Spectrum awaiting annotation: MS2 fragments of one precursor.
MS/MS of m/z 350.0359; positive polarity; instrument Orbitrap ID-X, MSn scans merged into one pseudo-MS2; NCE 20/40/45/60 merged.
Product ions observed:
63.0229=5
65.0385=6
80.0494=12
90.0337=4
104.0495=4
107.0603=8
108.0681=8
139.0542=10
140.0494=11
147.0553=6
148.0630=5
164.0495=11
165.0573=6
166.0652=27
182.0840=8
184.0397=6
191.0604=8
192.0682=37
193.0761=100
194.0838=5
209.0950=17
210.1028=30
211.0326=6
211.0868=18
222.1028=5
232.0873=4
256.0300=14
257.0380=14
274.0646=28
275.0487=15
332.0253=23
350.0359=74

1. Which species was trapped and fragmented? [M+H]+
2. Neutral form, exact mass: 349.0288
3. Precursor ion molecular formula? C15H13ClN3O3S+
4. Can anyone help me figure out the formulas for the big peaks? 332.0253 C15H11ClN3O2S+; 274.0646 C13H12N3O2S+; 210.1028 C13H12N3+; 193.0761 C13H9N2+; 192.0682 C13H8N2+
5. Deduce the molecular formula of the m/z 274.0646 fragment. C13H12N3O2S+
6. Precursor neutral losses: H2O (water) to 332.0253
7. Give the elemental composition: C15H12ClN3O3S
8. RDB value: 11
9. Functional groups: amide; aniline nitrogen; sulfonamide; benzene ring
10. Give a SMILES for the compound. O=C(CCl)Nc1cccc(NC2=NS(=O)(=O)c3ccccc32)c1
